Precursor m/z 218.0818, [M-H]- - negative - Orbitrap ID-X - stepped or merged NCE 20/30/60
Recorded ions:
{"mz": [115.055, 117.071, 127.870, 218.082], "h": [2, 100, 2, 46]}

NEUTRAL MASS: 219.0895
CANDIDATE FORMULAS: C12H13NO3 (-2.1 ppm), C6H14N5O2P (+2.6 ppm), C7H13F4NO2 (+3.8 ppm); 5 CHNOPSFCl formulas within 5 ppm
FORMULA: C12H13NO3
PRECURSOR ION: C12H12NO3-
SMILES: CN1C(=O)CC(C(=O)O)C1c1ccccc1
NAME: 1-methyl-5-oxo-2-phenylpyrrolidine-3-carboxylic acid
